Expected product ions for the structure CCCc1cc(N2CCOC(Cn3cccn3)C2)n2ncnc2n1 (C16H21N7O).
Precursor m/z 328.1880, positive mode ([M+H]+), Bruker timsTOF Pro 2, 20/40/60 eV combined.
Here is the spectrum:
       质荷比   相对强度 (%)
=====================
    80.050          9
    81.045          6
    95.036          5
   107.061         68
   109.052          2
   125.072          6
   137.083         12
   148.076          3
   149.072          4
   175.086          5
   177.112          4
   178.109          5
   204.125         15
   222.135         18
   328.189        100
